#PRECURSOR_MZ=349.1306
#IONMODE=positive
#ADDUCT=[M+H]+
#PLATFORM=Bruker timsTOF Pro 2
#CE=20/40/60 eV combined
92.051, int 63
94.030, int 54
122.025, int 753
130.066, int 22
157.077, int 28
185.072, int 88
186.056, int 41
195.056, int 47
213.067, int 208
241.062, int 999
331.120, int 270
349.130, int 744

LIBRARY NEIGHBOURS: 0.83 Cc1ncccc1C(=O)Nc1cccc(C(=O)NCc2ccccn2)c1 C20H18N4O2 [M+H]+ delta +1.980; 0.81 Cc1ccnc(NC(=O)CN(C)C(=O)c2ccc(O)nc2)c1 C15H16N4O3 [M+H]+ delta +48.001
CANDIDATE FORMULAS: C16H23ClF2N2S (-1.5 ppm), C9H23ClFN6O3P (-2.5 ppm), C19H16N4O3 (+3.1 ppm); 88 CHNOPSFCl formulas within 10 ppm
FORMULA: C19H16N4O3
PRECURSOR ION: C19H17N4O3+
FRAGMENTS: 331.120 C19H15N4O2+, 241.062 C13H9N2O3+, 213.067 C12H9N2O2+, 195.056 C12H7N2O+, 185.072 C11H9N2O+, 122.025 C6H4NO2+, 94.030 C5H4NO+, 92.051 C6H6N+
GROUPS: amide, benzene ring, pyridine
SMILES: O=C(NCc1ccccn1)c1cccc(NC(=O)c2ccc(O)nc2)c1
